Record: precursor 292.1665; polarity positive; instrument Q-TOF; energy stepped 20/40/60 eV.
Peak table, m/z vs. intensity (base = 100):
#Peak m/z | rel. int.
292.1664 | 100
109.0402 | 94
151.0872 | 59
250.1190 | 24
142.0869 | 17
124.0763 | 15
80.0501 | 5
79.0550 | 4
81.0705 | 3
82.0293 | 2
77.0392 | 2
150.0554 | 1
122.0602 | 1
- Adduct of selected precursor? [M+H]+
- Exercise: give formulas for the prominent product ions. 250.1190 C12H16N3O3+; 151.0872 C8H11N2O+; 109.0402 C5H5N2O+
- Losses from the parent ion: C3H6 (propene) to 250.1190
- Assigned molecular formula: C15H21N3O3
- Degree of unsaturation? 7
- Present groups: carboxylic acid; amide; pyrrolidine; pyrazole
- Elucidated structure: Cc1nn(C(C)C)cc1C(=O)N1C2CCC1C(C(=O)O)C2
